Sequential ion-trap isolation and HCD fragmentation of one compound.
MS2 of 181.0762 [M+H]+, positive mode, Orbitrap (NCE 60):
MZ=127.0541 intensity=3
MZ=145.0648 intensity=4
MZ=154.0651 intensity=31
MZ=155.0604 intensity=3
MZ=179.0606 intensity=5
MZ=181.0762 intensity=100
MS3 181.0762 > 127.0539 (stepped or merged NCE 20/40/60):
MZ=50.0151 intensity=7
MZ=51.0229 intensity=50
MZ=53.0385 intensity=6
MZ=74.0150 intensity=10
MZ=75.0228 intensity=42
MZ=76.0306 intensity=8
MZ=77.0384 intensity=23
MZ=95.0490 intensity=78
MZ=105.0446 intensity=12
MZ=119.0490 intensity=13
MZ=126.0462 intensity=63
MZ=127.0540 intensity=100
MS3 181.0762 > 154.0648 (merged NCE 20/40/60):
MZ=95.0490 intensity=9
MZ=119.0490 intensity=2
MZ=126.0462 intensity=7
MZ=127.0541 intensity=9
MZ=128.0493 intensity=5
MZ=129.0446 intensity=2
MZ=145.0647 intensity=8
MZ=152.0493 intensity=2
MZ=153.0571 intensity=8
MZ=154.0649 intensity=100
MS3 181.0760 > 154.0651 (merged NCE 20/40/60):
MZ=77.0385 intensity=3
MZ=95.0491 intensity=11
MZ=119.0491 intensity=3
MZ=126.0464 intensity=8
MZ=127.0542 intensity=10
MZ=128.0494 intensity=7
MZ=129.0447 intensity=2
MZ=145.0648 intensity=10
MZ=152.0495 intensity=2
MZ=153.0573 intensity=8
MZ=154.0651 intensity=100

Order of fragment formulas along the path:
C12H9N2+ -(C2H2N2)-> C10H7+
C12H9N2+ -(CHN)-> C11H8N+
C12H9N2+ -(CHN)-> C11H8N+
Which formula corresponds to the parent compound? C12H8N2. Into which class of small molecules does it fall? Organoheterocyclic compounds / Phenanthrolines. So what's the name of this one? 1,10-phenanthroline. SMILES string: c1cnc2c(c1)ccc1cccnc12.
